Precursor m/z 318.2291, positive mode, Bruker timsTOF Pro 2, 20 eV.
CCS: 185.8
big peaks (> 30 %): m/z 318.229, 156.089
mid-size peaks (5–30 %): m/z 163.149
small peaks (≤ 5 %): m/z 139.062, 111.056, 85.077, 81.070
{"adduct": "[M+H]+", "formula": "C17H27N5O", "smiles": "Cc1c(NC(=O)NC(C)C23CC4CC(CC(C4)C2)C3)nnn1C"}
